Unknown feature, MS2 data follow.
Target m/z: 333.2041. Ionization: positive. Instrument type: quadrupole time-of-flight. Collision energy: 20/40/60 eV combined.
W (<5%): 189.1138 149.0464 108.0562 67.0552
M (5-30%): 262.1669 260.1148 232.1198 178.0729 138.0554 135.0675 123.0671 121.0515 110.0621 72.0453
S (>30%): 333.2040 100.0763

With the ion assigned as [M+H]+, the free molecule has mass 333.2041 - 1.0073 = 332.1968.
Candidates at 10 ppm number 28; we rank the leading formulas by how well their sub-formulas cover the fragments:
C16H24N6O2 +2.3 ppm, 100%
C16H32N2OS2 +3.7 ppm, 93%
C14H29N4O3P -2.7 ppm, 91%
Fragment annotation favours C16H24N6O2, with a +2.3 ppm error and RDBE of 8.
So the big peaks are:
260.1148 C12H14N5O2+, loss of diethylamine (C4H11N)
232.1198 C11H14N5O+, loss of C5H11NO
123.0671 C5H7N4+, loss of C11H18N2O2
121.0515 C5H5N4+, loss of C11H20N2O2
110.0621 C6H8NO+, loss of C10H17N5O
100.0763 C5H10NO+, loss of C11H15N5O
72.0453 C3H6NO+, loss of C13H19N5O
Each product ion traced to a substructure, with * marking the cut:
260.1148 *C(=O)N1CCC(c2nc(-c3nccn3C)no2)CC1
232.1198 *N1CCC(c2nc(-c3nccn3C)no2)CC1
110.0621 *C(=O)N1CCC(*)CC1
100.0763 *C(=O)N(CC)CC
With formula C16H24N6O2, the structure that explains the spectrum is n1ccn(C)c1-c1noc(C2CCN(C(=O)N(CC)CC)CC2)n1.
